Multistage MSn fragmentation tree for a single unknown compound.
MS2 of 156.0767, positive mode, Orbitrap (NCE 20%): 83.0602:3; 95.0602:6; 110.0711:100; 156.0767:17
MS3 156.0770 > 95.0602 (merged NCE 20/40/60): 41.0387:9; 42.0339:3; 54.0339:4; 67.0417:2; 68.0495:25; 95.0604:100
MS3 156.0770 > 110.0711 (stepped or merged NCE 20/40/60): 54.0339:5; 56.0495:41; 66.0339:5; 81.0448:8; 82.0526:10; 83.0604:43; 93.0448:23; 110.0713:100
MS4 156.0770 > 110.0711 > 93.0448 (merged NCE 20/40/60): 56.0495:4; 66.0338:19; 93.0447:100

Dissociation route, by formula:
C6H10N3O2+ -(CH3NO2)-> C5H7N2+
C6H10N3O2+ -(CH2O2)-> C5H8N3+ -(H3N)-> C5H5N2+
- Fragmented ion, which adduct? [M+H]+
- Suggest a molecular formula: C6H9N3O2
- Based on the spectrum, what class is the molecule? Organic acids and derivatives > Carboxylic acids and derivatives > Amino acids, peptides, and analogues
- Classification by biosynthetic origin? Amino acids and Peptides / Small peptides
- Top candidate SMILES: OC(=O)C(N)Cc1cnc[nH]1
- Which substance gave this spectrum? L-histidine
